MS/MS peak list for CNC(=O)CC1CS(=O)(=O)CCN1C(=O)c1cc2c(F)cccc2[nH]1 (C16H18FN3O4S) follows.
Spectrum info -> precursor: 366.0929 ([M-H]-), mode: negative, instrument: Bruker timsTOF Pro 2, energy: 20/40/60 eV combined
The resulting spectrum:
big peaks (>30%): 134.041 177.047 366.094
mid-size peaks (5-30%): 203.063 217.078 274.101
Ion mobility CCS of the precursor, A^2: 179.9
